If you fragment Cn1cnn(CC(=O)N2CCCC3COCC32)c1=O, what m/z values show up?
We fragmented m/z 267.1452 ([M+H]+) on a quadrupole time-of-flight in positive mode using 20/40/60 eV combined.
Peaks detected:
strong (>30%): 267.146 [C12H19N4O3+] 112.051 [C4H6N3O+]
medium (5-30%): 140.046 [C5H6N3O2+] 128.107 [C7H14NO+] 110.097 [C7H12N+]
weak (<5%): 224.140 156.102 [C8H14NO2+] 140.108 [C8H14NO+]
